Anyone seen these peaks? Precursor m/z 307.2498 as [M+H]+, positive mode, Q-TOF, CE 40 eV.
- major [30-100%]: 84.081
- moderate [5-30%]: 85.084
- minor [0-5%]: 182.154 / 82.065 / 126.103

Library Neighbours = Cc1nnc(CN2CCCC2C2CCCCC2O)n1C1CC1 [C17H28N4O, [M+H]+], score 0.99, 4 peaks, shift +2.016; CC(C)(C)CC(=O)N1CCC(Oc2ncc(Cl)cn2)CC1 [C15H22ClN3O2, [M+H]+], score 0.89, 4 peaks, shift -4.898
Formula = C17H30N4O
Groups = alcohol; tertiary amine; pyrrolidine
Smiles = CCCn1c(C)nnc1CN1CCCC1C1CCCCC1O
